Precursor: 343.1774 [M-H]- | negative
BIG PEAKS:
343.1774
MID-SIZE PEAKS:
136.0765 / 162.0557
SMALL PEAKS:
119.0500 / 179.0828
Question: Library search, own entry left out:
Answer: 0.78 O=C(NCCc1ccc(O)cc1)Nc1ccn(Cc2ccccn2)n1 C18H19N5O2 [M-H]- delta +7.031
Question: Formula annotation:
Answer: C18H24N4O3
Question: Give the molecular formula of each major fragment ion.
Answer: 162.0557 C9H8NO2-; 136.0765 C8H10NO-
Question: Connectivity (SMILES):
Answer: Cc1c(C2OCCC2NC(=O)NC(C)c2cccc(O)c2)cnn1C
Question: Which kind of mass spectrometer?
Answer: Orbitrap ID-X
Question: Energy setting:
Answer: NCE 20%
